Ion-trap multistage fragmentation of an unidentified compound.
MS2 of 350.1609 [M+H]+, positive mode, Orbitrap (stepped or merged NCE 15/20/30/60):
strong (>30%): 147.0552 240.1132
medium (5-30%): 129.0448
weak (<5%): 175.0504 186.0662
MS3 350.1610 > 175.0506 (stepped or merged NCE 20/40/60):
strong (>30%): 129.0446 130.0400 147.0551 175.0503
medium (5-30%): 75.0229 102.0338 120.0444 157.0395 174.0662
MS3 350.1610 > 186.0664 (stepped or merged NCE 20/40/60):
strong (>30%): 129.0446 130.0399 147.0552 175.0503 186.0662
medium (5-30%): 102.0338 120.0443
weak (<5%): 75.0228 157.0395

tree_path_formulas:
C19H20N5O2+ -(C10H13N3)-> C9H7N2O2+
C19H20N5O2+ -(C9H12N2O)-> C10H8N3O+
Molecular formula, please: C19H19N5O2. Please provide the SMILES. Cc1ccc(OC2CCCN(C(=O)c3cnc4ccccc4n3)C2)nn1.
